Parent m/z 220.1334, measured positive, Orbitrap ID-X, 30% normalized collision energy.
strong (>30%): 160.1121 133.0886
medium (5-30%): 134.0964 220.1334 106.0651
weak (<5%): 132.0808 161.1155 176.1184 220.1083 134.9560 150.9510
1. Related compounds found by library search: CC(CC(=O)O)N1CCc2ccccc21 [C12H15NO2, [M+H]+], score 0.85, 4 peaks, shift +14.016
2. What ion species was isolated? [M+H]+
3. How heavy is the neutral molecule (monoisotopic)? 219.1259
4. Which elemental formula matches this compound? C13H17NO2
5. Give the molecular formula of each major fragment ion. 160.1121 C11H14N+; 134.0964 C9H12N+; 133.0886 C9H11N+; 132.0808 C9H10N+; 106.0651 C7H8N+
6. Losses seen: C2H4O2 (acetic acid) to 160.1121
7. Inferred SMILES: c1cccc2c1CCCN2C(C)CC(=O)O
